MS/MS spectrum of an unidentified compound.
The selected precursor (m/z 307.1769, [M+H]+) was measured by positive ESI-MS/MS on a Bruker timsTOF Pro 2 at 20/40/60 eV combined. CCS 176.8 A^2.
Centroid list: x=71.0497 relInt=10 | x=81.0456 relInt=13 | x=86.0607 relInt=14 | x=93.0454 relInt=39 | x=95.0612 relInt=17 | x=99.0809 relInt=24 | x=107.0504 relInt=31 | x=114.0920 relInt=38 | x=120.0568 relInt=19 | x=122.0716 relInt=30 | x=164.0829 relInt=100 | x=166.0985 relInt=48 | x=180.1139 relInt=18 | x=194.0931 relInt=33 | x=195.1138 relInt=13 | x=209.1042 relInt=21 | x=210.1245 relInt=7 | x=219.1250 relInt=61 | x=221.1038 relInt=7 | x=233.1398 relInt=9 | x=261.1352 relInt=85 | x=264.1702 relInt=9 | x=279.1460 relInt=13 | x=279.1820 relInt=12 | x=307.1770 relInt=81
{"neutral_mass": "306.1692", "precursor_ion": "C15H23N4O3+", "formula": "C15H22N4O3", "rdbe": "7", "groups": "amide; aniline nitrogen; morpholine; pyrimidine", "smiles": "CCOC1(C)CC1NC(=O)c1ccnc(N2CCOCC2)n1"}
